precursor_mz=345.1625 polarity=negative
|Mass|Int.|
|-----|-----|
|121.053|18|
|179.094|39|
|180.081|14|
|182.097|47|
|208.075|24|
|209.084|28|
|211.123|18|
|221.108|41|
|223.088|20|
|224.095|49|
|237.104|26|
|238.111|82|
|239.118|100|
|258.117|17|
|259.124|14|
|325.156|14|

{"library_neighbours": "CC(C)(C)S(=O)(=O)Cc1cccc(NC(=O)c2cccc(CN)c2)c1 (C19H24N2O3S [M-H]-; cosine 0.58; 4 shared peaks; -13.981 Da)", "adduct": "[M-H]-", "formula": "C19H23FN2O3", "fragments": "239.118 C15H15N2O-; 238.111 C15H14N2O-; 224.095 C14H12N2O-; 223.088 C14H11N2O-; 221.108 C15H13N2-; 211.123 C14H15N2-; 179.094 C10H13NO2-; 121.053 C7H7NO-", "smiles": "Cc1[nH]c(C(=O)N(C)Cc2ccccc2F)c(C)c1C(=O)OC(C)C", "instrument": "Bruker timsTOF Pro 2", "collision_energy": "40 eV", "ccs": "187.9"}
